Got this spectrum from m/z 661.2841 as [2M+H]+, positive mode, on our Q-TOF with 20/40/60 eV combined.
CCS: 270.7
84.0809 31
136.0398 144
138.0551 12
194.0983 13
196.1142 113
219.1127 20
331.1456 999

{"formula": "C18H19FN2O3", "fragments": "331.1456 C18H20FN2O3+, 136.0398 C7H6NO2+, 84.0809 C5H10N+", "smiles": "Cc1cc(=O)[nH]cc1C(=O)N1CCC(Oc2ccccc2F)CC1"}
